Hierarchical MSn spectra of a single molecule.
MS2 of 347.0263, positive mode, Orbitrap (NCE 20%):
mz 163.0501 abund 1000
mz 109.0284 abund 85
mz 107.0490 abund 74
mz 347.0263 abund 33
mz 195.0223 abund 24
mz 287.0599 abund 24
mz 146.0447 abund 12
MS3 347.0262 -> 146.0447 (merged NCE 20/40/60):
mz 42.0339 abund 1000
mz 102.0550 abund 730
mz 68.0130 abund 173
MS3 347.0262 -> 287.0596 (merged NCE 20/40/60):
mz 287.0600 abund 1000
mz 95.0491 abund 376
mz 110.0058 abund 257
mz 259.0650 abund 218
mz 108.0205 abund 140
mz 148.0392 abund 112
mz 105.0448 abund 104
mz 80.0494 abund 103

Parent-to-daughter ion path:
C14H11N4O3S2+ -(COS)-> C13H11N4O2S+
- What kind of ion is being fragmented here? [M+H]+
- Molecular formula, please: C14H10N4O3S2
- SMILES: Cc1ccc(-c2nnc(CSc3nnc(-c4cccs4)o3)o2)o1
